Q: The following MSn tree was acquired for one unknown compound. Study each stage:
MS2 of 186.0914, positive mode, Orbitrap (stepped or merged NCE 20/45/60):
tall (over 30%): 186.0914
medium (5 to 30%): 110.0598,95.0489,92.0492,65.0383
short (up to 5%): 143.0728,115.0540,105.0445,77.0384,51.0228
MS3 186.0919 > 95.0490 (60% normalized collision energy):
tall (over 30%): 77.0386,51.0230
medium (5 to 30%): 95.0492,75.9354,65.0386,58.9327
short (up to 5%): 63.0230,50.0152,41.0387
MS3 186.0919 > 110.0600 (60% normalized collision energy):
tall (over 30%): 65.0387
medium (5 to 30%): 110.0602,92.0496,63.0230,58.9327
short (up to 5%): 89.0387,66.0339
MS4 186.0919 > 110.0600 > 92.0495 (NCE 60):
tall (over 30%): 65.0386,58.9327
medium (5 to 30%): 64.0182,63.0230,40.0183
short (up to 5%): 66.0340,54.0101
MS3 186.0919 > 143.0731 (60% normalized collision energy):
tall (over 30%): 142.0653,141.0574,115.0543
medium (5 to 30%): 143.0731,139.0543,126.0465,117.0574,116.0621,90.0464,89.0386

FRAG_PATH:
C12H12NO+ -(C6H4)-> C6H8NO+ -(H2O)-> C6H6N+
C12H12NO+ -(C2H3O)-> C10H9N+
Which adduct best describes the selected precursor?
[M+H]+
Suggest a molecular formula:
C12H11NO
What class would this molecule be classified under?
Pyridines and derivatives / Hydropyridines
Title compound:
Pirfenidone
Structure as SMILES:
Cc1ccc(=O)n(-c2ccccc2)c1
